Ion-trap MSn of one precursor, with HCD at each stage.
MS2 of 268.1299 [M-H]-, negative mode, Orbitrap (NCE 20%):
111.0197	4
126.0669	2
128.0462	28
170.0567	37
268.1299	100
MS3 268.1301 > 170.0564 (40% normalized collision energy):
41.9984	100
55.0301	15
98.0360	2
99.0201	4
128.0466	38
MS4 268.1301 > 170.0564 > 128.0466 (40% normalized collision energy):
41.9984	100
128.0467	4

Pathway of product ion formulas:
C12H18N3O4- -(C6H10O)-> C6H8N3O3- -(C2H2O)-> C4H6N3O2-
1. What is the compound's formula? C12H19N3O4
2. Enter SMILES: O=C(CC1(O)CCCCC1)NCCc1nc(=O)o[nH]1
